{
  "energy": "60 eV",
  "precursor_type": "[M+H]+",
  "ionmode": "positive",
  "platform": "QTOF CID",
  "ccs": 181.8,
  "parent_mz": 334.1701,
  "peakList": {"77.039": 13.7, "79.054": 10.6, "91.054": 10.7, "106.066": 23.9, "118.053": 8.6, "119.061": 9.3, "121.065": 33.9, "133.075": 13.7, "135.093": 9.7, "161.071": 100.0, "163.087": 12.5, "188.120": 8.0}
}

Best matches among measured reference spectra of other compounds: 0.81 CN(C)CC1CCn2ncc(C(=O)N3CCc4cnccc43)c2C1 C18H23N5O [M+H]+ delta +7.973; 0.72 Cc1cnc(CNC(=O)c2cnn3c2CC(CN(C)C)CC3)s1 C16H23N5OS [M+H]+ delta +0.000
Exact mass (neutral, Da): 333.1623
Possible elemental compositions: C16H23N5OS (+1.5 ppm), C11H18F3N9 (-2.7 ppm), C15H27NO5S (+5.5 ppm), C20H25ClFN (-9.4 ppm); 33 CHNOPSFCl formulas within 10 ppm
What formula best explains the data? C16H23N5OS
Give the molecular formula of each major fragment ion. 161.071 C9H9N2O+; 133.075 C8H9N2+; 106.066 C7H8N+
Anyone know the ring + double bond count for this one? 8
Which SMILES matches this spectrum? Cc1nc(CNC(=O)c2cnn3c2CC(CN(C)C)CC3)cs1
